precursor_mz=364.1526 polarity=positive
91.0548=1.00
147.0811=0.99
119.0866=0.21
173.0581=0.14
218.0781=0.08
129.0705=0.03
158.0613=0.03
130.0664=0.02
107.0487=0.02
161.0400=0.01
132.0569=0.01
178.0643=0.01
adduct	[M+H]+
formula	C20H20F3NO2
precursor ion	C20H21F3NO2+
fragments	218.0781 C13H10F2N+; 173.0581 C9H8F3+
smiles	CC1COc2ccccc2C1NC(=O)Cc1cccc(CC(F)(F)F)c1
instrument	Bruker timsTOF Pro 2
collision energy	40 eV
ccs	177.7
